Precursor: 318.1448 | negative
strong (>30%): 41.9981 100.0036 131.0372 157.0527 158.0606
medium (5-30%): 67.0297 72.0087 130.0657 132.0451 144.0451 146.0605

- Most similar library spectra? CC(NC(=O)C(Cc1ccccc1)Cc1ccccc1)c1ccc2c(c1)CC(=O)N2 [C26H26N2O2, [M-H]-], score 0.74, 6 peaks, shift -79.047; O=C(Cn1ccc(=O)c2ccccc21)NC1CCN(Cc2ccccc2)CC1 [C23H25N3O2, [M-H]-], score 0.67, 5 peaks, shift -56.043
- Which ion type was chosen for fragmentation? [M-H]-
- What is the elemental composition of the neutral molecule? C16H21N3O4
- Which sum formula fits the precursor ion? C16H20N3O4-
- Calc. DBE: 8
- Annotated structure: CC(C)N(C)C(=O)NC(Cc1c[nH]c2ccc(O)cc12)C(=O)O
- Instrument: Orbitrap ID-X
- CE: NCE 60
